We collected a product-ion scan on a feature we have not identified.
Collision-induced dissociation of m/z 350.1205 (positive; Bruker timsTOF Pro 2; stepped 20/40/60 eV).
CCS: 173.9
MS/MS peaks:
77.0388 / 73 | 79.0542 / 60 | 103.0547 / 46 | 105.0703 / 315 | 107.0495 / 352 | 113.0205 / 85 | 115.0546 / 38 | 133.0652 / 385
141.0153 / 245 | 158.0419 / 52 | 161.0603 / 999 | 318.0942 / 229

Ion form [M+H]+; neutral M computed as 350.1205 - 1.0073 = 349.1132.
formula_candidates=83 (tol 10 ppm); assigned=C18H17F2NO4; error=+1.9 ppm; rdbe=10
Main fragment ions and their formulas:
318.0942 C17H14F2NO3+, loss of methanol (CH4O)
141.0153 C7H3F2O+, loss of C11H15NO3
133.0652 C9H9O+, loss of C9H9F2NO3
113.0205 C6H3F2+, loss of C12H15NO4
107.0495 C7H7O+, loss of C11H11F2NO3; hydroxybenzyl
105.0703 C8H9+, loss of C10H9F2NO4
77.0388 C6H5+, loss of C12H13F2NO4; phenyl
Rough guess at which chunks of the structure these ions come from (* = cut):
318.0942 *C(=O)C(CNC(=O)c1ccc(F)c(F)c1)Cc1ccc(O)cc1
141.0153 *C(=O)c1ccc(F)c(F)c1
133.0652 *CC(*)Cc1ccc(O)cc1
113.0205 *c1ccc(F)c(F)c1
Record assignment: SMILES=COC(=O)C(CNC(=O)c1ccc(F)c(F)c1)Cc1ccc(O)cc1; formula=C18H17F2NO4
